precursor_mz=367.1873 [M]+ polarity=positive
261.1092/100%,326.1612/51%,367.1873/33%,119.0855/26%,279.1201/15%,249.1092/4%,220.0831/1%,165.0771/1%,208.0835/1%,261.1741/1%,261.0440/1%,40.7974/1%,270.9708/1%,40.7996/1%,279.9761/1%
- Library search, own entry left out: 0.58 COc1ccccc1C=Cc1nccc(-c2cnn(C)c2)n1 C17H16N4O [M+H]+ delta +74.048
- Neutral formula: C19H23N6O2+
- Which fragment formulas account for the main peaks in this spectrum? 326.1612 C17H20N5O2+; 261.1092 C11H13N6O2+; 119.0855 C9H11+
- Which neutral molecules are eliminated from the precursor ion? C2H3N (acetonitrile) to 326.1612
- Library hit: 7-[(2,5-dimethylphenyl)methyl]-3,4,9-trimethyl-5,7,9-trihydro-1H,4H-1,2,4-tria zino[4,3-h]purine-6,8-dione
- Elucidated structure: CC1=NNC2=[N+](C1C)C1C(=O)N(Cc3cc(C)ccc3C)C(=O)N(C)C1=N2
- Instrument: Orbitrap ID-X
- CE: NCE 20
